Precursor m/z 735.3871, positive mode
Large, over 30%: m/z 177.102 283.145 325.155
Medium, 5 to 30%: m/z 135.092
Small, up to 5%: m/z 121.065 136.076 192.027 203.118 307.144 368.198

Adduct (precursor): [2M+H]+. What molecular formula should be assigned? C21H25N3O3. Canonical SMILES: COc1cccc(CC(=O)N2CCc3ccc(NC(=O)CC(C)N)cc32)c1. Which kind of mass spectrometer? Bruker timsTOF Pro 2. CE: 60 eV. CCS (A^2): 268.2.
